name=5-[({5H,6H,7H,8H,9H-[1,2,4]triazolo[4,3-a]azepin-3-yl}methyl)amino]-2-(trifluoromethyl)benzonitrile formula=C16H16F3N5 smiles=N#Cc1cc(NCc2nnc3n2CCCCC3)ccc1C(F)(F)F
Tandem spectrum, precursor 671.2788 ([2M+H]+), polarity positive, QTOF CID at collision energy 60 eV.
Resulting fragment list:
336.144 | 1.00 C16H17F3N5+ / 150.103 | 0.62 C8H12N3+ / 316.137 | 0.20 C16H16F2N5+ / 138.103 | 0.11 C7H12N3+ / 296.132 | 0.03 C16H15FN5+
